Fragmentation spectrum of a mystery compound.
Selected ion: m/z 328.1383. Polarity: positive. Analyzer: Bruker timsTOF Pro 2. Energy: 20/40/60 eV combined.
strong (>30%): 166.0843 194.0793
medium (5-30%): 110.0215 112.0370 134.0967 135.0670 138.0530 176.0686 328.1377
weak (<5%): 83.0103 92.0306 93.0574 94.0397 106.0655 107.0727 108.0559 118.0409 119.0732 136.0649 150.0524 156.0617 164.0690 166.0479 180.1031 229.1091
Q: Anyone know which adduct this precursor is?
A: [M+H]+
Q: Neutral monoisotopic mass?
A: 327.1307
Q: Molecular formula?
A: C14H16F3N5O
Q: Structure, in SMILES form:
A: FC(F)(F)CN1CCC(C(=O)Nc2ccnc3ccnn23)CC1
